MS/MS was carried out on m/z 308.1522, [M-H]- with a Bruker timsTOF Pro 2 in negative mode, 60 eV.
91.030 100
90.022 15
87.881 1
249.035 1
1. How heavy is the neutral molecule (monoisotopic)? 309.1590
2. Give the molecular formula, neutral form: C17H19N5O
3. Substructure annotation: amide; tertiary amine; nitrile; pyridine; pyrrolidine
4. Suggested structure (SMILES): CN1CCC(CNC(=O)c2cc(C#N)c[nH]2)C1c1cccnc1
5. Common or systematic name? 4-cyano-N-{[(2R,3S)-1-methyl-2-(pyridin-3-yl)pyrrolidin-3-yl]methyl}-1H-pyrrole-2-carboxamide
